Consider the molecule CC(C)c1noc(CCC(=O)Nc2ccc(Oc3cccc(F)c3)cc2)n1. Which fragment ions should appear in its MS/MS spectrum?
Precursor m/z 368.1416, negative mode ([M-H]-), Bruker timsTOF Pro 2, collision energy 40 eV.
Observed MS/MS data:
83.062 101
95.026 132
95.030 58
96.012 48
98.027 30
106.030 33
107.039 737
121.077 29
134.025 101
144.044 34
161.042 58
161.045 60
161.051 129
162.055 100
201.060 41
202.067 999
256.077 176
257.073 63
281.075 72
284.072 47
